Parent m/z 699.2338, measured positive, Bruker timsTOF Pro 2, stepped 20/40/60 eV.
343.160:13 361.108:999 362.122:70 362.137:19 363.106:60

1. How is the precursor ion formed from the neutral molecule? [2M+Na]+
2. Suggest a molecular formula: C15H19FN4O2S
3. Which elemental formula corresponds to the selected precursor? C30H38F2N8NaO4S2+
